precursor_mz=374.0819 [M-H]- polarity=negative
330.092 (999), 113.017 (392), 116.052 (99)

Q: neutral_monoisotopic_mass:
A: 375.0889
Q: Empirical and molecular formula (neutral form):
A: C17H17N3O5S
Q: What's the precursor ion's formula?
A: C17H16N3O5S-
Q: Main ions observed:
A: 330.092 C16H16N3O3S-, 116.052 C8H6N-, 113.017 C4H5N2S-
Q: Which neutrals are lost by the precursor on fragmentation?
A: CO2 (carbon dioxide) to 330.092
Q: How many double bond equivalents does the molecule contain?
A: 11
Q: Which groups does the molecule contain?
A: carboxylic acid; amide; lactam; methoxy; benzene ring; thiazole
Q: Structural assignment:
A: COc1ccccc1N1CC(C(=O)NCc2nc(C(=O)O)cs2)CC1=O
Q: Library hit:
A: 2-({[1-(2-methoxyphenyl)-5-oxopyrrolidin-3-yl]formamido}methyl)-1,3-thiazole-4-carboxylic acid
Q: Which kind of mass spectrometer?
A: Bruker timsTOF Pro 2
Q: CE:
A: 20/40/60 eV combined
Q: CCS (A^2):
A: 195.7
